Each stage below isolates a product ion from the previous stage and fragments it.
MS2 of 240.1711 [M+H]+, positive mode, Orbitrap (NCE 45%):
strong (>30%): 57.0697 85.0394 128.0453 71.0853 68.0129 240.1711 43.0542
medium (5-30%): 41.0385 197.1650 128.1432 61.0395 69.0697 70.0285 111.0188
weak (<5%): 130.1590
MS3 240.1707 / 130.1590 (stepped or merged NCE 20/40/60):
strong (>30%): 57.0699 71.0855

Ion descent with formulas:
C12H22N3O2+, minus C4H2N2O2 gives C8H20N+
Elemental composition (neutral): C12H21N3O2. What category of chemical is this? Diazines / Pyrimidines and pyrimidine derivatives. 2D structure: CCCCCCCCNc1cc(=O)[nH]c(=O)[nH]1.
